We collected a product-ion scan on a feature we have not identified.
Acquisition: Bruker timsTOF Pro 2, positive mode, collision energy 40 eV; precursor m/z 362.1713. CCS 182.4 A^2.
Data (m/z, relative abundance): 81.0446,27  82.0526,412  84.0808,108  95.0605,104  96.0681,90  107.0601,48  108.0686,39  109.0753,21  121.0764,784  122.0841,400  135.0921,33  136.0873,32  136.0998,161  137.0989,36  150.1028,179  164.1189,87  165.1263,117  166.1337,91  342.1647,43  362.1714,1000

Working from [M+H]+: M = 362.1713 - 1.0073 = 361.1640 Da.
Taking C16H25F2N3O2S from the 66 candidates at 10 ppm (+1.3 ppm error, RDBE 5).
Main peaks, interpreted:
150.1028 C8H12N3+, loss of C8H14F2O2S
136.0998 C8H12N2+, loss of C8H14F2NO2S
122.0841 C7H10N2+, loss of C9H16F2NO2S
121.0764 C7H9N2+, loss of C9H17F2NO2S
82.0526 C4H6N2+, loss of C12H20F2NO2S
These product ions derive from CN(CC1CCc2nccn2C1)S(=O)(=O)CC1CCCCC1(F)F, molecular formula C16H25F2N3O2S.
